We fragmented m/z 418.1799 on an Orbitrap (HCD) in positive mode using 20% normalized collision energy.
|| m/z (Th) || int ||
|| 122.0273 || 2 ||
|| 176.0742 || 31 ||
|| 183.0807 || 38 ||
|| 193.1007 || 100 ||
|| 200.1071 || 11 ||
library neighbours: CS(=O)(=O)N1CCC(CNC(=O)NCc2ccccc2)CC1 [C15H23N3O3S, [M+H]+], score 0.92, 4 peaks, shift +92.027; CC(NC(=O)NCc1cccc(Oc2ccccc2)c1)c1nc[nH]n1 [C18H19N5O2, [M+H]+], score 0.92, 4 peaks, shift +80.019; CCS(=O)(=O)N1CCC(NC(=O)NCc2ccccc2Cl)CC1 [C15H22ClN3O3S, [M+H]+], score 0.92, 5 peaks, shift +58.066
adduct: [M+H]+
formula: C21H27N3O4S
fragments: 200.1071 C13H14NO+; 193.1007 C7H17N2O2S+; 183.0807 C13H11O+; 176.0742 C7H14NO2S+
smiles: CCS(=O)(=O)N1CCC(NC(=O)NCc2cccc(Oc3ccccc3)c2)CC1
